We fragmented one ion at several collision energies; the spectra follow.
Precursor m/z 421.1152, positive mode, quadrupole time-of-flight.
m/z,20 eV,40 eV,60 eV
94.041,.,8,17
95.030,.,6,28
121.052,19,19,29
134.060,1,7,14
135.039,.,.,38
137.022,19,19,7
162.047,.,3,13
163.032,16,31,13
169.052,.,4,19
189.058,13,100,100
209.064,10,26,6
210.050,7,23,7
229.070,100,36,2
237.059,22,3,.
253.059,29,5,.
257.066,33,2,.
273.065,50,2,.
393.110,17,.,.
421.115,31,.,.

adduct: [M+H]+
fragments: 273.065 C12H9F4N2O+; 253.059 C12H8F3N2O+; 163.032 C8H4FN2O+; 135.039 C4H3N6+
formula: C17H12F4N8O
smiles: Fc1ccc(-c2noc(C3(C(F)(F)F)CCN(c4nccn5nnnc45)C3)n2)cc1
